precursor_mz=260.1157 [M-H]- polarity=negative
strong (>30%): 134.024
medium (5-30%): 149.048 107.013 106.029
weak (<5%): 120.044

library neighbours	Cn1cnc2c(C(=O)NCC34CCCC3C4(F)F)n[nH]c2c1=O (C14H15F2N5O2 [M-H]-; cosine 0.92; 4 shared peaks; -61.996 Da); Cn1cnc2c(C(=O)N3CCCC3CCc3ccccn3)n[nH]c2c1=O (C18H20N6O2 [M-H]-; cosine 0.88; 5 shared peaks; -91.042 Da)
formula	C12H15N5O2
smiles	Cn1cnc2c(C(=O)NC3CC3(C)C)n[nH]c2c1=O
instrument	Bruker timsTOF Pro 2
collision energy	40 eV
ccs	167.0
